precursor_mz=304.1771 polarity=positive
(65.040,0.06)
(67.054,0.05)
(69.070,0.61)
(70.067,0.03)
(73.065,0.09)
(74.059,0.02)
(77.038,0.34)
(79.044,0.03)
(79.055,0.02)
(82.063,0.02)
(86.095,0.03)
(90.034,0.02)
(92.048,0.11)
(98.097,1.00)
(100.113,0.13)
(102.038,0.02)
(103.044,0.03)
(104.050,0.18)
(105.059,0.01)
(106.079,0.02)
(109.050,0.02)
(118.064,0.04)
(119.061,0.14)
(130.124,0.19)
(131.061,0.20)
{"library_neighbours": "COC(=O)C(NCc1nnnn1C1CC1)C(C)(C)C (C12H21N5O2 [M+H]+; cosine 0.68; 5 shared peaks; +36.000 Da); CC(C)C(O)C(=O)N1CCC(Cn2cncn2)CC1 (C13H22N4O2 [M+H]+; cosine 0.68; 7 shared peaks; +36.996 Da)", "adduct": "[M+H]+", "formula": "C15H21N5O2", "precursor_ion": "C15H22N5O2+", "diagnostic_ions": "77.038 = phenyl", "smiles": "O=C(OC)C(NCc1nnnn1-c1ccccc1)C(C)(C)C", "instrument": "Bruker timsTOF Pro 2", "collision_energy": "60 eV", "ccs": "173.5"}
